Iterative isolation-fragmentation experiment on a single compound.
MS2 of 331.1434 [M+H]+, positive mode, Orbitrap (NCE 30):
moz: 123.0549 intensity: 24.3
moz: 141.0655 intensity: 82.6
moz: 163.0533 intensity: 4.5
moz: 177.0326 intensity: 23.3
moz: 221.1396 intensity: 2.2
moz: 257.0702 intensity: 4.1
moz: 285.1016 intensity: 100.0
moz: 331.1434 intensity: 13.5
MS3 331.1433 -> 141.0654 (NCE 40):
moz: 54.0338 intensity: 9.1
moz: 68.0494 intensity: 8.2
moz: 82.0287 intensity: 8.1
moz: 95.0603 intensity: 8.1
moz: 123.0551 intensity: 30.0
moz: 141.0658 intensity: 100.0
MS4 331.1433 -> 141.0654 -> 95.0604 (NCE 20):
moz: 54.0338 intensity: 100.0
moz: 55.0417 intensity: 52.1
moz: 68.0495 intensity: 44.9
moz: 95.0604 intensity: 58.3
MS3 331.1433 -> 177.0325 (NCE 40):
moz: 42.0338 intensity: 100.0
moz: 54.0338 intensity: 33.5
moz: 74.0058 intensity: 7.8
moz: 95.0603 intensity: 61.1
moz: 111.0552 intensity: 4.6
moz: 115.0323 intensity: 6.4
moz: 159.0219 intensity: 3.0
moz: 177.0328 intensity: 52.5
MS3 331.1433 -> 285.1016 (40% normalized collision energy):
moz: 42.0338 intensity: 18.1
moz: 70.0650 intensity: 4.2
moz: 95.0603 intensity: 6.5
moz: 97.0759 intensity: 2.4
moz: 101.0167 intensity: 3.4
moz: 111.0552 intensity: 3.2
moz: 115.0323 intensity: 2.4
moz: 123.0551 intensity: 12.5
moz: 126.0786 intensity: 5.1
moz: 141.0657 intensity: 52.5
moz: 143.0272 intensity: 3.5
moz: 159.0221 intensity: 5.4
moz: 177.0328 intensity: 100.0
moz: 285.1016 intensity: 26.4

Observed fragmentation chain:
C13H23N4O4S+ -(C7H14N2O2S)-> C6H9N2O2+ -(CH2O2)-> C5H7N2+
C13H23N4O4S+ -(C8H14N2O)-> C5H9N2O3S+
C13H23N4O4S+ -(C2H6O)-> C11H17N4O3S+
Formula	C13H22N4O4S
Smiles	CCOC(=O)N1CCCN(S(=O)(=O)c2cn(C)c(C)n2)CC1
